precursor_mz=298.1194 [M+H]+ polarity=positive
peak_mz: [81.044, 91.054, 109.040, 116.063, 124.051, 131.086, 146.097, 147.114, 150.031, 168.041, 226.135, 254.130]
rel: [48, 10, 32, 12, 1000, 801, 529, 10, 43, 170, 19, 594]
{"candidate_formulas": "C8H17ClFN7O2 (+1.7 ppm), C16H15N3O3 (+2.6 ppm), C12H19F3NO2P (+5.3 ppm), C10H16N7O2P (+6.1 ppm), C11H21F2N3S2 (-8.0 ppm); 31 CHNOPSFCl formulas within 10 ppm", "formula": "C16H15N3O3", "fragments": "254.130 C15H16N3O+; 168.041 C6H6N3O3+; 150.031 C6H4N3O2+; 146.097 C10H12N+; 131.086 C10H11+; 124.051 C5H6N3O+; 109.040 C5H5N2O+; 81.044 C4H5N2+", "rdbe": "11", "smiles": "c1ccc2c(c1)CCCC2NC(=O)c1nccnc1C(=O)O", "instrument": "Bruker timsTOF Pro 2", "collision_energy": "20 eV", "ccs": "167.8"}
